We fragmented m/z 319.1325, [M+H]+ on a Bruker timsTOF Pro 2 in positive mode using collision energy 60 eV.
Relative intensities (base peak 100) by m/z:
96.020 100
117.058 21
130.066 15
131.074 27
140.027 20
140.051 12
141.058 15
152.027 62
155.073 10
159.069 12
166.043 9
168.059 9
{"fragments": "152.027 C8H7ClN+; 140.027 C7H7ClN+; 131.074 C9H9N+; 117.058 C8H7N+; 96.020 C3H2N3O+", "formula": "C16H19ClN4O", "smiles": "CC1Cc2cc(Cl)ccc2N1C(=O)c1ncn(C(C)(C)C)n1"}
